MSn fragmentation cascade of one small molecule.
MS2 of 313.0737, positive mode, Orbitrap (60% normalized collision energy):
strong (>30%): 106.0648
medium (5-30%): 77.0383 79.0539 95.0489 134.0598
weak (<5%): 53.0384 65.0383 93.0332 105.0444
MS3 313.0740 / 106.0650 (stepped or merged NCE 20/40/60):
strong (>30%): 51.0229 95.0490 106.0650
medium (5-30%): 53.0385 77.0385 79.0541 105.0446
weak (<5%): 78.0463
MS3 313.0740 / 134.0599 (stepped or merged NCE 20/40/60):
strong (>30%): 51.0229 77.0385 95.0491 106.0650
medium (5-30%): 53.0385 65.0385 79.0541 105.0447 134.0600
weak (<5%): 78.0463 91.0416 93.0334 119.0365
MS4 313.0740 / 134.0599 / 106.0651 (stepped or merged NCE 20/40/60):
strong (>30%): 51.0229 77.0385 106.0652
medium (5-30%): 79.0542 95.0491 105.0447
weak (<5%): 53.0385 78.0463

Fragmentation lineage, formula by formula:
C17H14ClN2O2+, minus C10H6ClNO2 gives C7H8N+
C17H14ClN2O2+, minus C9H6ClNO gives C8H8NO+, minus CO gives C7H8N+
adduct: [M+H]+
formula: C17H13ClN2O2
smiles: CN(C(=O)Oc1ccnc2cc(Cl)ccc12)c1ccccc1
